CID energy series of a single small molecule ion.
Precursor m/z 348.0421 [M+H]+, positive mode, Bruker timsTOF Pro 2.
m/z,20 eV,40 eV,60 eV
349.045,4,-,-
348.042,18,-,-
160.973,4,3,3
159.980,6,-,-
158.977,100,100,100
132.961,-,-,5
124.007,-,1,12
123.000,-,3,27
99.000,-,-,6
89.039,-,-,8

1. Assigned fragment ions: 158.977 C7H5Cl2+; 124.007 C7H5Cl+; 123.000 C7H4Cl+
2. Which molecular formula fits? C15H11Cl2N5O
3. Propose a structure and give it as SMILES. N#CCCn1cnc2c(cnn2Cc2ccc(Cl)cc2Cl)c1=O
